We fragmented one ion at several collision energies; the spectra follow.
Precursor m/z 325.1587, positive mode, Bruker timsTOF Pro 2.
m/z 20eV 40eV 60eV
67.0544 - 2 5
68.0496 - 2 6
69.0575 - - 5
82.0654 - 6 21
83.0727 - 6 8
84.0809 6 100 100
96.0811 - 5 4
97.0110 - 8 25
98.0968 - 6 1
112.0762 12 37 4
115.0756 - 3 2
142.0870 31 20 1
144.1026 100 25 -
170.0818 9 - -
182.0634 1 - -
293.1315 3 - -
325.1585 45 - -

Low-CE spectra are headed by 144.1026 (C7H14NO2+); high-CE spectra are headed by 84.0809 (C5H10N+).
In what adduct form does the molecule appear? [M+H]+
Which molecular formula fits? C16H24N2O3S
Give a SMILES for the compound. COC(=O)C1(C)CCN(C(=O)NCC(C)Cc2cccs2)C1
